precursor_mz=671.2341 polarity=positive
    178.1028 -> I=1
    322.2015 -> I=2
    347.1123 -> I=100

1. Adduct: [2M+Na]+
2. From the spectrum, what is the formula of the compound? C17H16N4O3
3. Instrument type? Bruker timsTOF Pro 2
4. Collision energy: 20 eV
5. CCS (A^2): 263.7
